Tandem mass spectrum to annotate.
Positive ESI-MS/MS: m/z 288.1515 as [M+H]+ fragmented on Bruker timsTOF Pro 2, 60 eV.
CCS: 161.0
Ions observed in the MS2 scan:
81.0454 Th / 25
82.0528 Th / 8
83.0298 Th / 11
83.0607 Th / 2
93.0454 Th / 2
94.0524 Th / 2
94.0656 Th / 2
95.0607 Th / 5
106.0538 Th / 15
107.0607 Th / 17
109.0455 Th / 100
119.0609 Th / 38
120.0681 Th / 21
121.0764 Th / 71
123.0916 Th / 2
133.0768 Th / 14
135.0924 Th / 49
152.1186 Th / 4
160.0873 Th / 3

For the [M+H]+ case the neutral comes to 288.1515 - 1.0073 = 287.1442 Da.
Of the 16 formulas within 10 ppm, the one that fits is C16H18FN3O (+2.9 ppm, RDBE 9).
Assign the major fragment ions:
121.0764 C7H9N2+, loss of C9H10FNO
120.0681 C7H8N2+, loss of C9H11FNO
119.0609 C7H7N2+, loss of C9H12FNO
109.0455 C7H6F+, loss of C9H13N3O; fluorobenzyl
107.0607 C6H7N2+, loss of C10H12FNO
95.0607 C5H7N2+, loss of C11H12FNO
82.0528 C4H6N2+, loss of C12H13FNO
Which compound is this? 2-(2-fluorophenyl)-N-({5H,6H,7H,8H-imidazo[1,2-a]pyridin-7-yl}methyl)acetamide, C16H18FN3O, SMILES O=C(Cc1ccccc1F)NCC1CCn2ccnc2C1.
